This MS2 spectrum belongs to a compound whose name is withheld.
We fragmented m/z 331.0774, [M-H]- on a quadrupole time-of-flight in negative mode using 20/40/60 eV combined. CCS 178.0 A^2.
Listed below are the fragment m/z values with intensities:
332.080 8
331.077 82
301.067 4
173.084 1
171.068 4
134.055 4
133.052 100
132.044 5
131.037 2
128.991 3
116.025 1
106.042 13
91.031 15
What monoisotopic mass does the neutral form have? 332.0840. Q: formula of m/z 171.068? C9H7N4-. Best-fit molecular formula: C16H14ClFN4O. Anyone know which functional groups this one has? benzene ring, pyrimidine, aryl fluoride, aryl chloride. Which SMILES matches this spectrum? Fc1cc(C2OCCC2Nc2ncnc3[nH]ccc23)ccc1Cl.
